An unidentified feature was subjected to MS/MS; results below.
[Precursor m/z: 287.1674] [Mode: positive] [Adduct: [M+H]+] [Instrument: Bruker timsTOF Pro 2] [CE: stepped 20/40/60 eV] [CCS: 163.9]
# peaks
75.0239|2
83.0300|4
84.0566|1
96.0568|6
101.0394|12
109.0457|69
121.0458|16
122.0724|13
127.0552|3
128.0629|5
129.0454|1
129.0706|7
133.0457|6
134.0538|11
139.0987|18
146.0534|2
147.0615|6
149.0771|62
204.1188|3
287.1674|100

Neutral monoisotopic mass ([M+H]+): 287.1674 - 1.0073 = 286.1601 Da
Exam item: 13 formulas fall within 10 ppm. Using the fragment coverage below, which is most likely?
C13H20F2N4O -1.4 ppm, 85%
C16H19FN4 +2.6 ppm, 100%
C15H23FO4 +7.3 ppm, 29%
C13H23FN4S -9.2 ppm, 84%
Selected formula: C16H19FN4 (error +2.6 ppm, RDBE 9).
Interpreting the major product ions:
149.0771 C10H10F+, loss of C6H10N4
139.0987 C6H11N4+, loss of C10H9F
134.0538 C9H7F+, loss of C7H13N4
129.0706 C10H9+, loss of C6H11FN4
122.0724 C6H8N3+, loss of C10H12FN
121.0458 C8H6F+, loss of C8H14N4
109.0457 C7H6F+, loss of C9H14N4; fluorobenzyl
101.0394 C8H5+, loss of C8H15FN4
96.0568 C4H6N3+, loss of C12H14FN
The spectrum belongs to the C16H19FN4 compound Fc1ccccc1C1(CNC2CCc3ncnn3C2)CC1.
